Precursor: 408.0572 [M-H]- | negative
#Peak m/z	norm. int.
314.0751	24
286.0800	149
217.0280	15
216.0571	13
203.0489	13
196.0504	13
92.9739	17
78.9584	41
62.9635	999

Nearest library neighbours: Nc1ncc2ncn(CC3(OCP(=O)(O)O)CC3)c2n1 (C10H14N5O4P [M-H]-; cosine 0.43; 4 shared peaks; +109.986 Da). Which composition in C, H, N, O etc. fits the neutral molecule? C14H15F3N3O6P. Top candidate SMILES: O=c1[nH]c2cc(C(F)(F)F)c(N3CCOCC3)cc2n(CP(=O)(O)O)c1=O. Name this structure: Fanapanel. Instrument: Orbitrap ID-X. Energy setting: 60% (normalized).
